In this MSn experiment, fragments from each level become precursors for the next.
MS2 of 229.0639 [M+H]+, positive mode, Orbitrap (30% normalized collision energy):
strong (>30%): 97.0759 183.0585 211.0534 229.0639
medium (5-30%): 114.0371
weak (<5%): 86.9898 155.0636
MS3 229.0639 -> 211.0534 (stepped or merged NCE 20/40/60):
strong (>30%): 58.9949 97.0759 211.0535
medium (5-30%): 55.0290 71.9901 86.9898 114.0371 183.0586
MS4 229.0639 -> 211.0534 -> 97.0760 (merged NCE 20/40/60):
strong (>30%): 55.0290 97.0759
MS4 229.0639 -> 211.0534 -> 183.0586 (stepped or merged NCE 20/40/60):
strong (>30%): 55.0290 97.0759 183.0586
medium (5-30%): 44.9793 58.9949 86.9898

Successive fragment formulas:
C9H13N2O3S+ -(H2O)-> C9H11N2O2S+ -(C4H2O2S)-> C5H9N2+
C9H13N2O3S+ -(H2O)-> C9H11N2O2S+ -(CO)-> C8H11N2OS+
{"formula": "C9H12N2O3S", "smiles": "O=C(O)CC1SC(N2CCCC2)=NC1=O"}
